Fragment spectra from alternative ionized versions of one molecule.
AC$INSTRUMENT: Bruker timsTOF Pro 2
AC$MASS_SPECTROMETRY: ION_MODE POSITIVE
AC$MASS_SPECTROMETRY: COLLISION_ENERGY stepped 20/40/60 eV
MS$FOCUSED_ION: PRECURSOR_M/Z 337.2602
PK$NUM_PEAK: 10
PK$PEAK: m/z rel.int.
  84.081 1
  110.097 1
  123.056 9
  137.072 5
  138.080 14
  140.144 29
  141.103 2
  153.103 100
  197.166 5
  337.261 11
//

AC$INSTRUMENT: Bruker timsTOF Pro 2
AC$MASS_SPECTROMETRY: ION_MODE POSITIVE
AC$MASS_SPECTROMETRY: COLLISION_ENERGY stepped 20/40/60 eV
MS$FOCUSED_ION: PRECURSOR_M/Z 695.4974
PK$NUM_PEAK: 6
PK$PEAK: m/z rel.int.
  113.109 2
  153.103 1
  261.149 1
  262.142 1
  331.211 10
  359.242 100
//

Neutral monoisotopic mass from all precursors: 336.2529 from 337.2602 as [M+H]+, 336.2541 from 695.4974 as [2M+Na]+.
Question: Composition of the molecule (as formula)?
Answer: C18H32N4O2
Question: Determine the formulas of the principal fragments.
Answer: from the [2M+Na]+ precursor, 359.242 C18H32N4NaO2+, 331.211 C16H28N4NaO2+
Question: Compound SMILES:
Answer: CCc1nn(C)c(OC)c1CNC(=O)C(C(C)C)N1CCCCC1
